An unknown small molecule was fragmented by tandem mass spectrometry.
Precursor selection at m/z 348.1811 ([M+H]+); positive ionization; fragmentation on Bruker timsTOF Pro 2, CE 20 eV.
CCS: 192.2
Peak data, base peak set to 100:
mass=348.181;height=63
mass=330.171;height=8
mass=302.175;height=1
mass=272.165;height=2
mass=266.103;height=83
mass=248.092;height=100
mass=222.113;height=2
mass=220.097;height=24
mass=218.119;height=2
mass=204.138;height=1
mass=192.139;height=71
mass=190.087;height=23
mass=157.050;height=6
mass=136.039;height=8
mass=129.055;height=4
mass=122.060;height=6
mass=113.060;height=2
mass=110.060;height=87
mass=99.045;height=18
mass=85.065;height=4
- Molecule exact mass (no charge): 347.1733
- Empirical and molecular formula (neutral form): C19H25NO5
- Any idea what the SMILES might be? O=C(O)C1(C(=O)Nc2cccc(OC3CCCCC3)c2)CCOCC1
- What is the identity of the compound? 4-{[3-(cyclohexyloxy)phenyl]carbamoyl}oxane-4-carboxylic acid
